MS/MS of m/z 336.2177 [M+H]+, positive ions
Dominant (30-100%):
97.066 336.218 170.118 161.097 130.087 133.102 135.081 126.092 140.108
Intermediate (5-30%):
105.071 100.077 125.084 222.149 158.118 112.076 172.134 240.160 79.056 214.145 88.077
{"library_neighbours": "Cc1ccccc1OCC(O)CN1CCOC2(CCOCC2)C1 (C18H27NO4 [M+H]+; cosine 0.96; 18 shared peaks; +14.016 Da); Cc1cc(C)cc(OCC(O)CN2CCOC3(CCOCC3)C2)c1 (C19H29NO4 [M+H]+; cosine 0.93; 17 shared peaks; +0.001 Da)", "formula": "C19H29NO4", "fragments": "170.118 C9H16NO2+; 161.097 C11H13O+; 97.066 C6H9O+", "rdbe": "6", "smiles": "Cc1ccc(C)c(OCC(O)CN2CCOC3(CCOCC3)C2)c1", "instrument": "Bruker timsTOF Pro 2", "collision_energy": "40 eV", "ccs": "180.8"}
